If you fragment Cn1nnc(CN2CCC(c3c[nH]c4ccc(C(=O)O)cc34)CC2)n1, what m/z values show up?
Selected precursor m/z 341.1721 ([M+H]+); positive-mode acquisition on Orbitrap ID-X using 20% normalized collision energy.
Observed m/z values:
mz: 71.0602; rel_int: 48 / mz: 180.1243; rel_int: 28 / mz: 227.1181; rel_int: 55 / mz: 245.1286; rel_int: 485 / mz: 257.1285; rel_int: 140 / mz: 295.1559; rel_int: 27 / mz: 323.1615; rel_int: 76 / mz: 341.1719; rel_int: 999
